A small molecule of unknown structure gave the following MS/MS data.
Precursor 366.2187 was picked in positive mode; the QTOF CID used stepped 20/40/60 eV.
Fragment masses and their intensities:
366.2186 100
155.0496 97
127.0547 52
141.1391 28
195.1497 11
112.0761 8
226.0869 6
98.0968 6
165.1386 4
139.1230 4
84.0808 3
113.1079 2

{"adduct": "[M+H]+", "fragments": "226.0869 C14H12NO2+; 195.1497 C11H19N2O+; 165.1386 C10H17N2+; 155.0496 C11H7O+; 141.1391 C8H17N2+; 127.0547 C10H7+; 112.0761 C6H10NO+; 98.0968 C6H12N+", "formula": "C22H27N3O2", "rdbe": "11", "smiles": "O=C(NCCC(=O)N1CCCN2CCCC2C1)c1ccc2ccccc2c1"}
